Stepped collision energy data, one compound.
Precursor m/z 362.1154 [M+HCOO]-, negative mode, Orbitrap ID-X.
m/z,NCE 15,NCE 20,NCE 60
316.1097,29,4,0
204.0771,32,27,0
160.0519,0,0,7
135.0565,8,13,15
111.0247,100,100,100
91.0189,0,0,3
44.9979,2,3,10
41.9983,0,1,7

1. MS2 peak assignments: 316.1097 C16H15FN3O3-, 204.0771 C10H10N3O2-, 135.0565 C7H7N2O-, 111.0247 C6H4FO-
2. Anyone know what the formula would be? C16H16FN3O3
3. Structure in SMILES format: NC(=O)c1cccc(NC(=O)NCCOc2ccc(F)cc2)c1
